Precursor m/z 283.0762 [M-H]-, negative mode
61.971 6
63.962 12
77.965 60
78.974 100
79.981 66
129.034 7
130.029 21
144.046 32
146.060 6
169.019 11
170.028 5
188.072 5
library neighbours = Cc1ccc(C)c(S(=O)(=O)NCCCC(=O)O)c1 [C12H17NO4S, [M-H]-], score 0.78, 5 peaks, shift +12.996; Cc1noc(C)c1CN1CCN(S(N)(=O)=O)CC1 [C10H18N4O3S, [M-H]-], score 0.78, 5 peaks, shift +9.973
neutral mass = 284.0831
formula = C12H16N2O4S
groups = amide; alcohol; sulfonamide; benzene ring
smiles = Cc1c(C(=O)N2CC(C)(O)C2)cccc1S(N)(=O)=O
instrument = Bruker timsTOF Pro 2
collision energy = 60 eV
ccs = 167.4
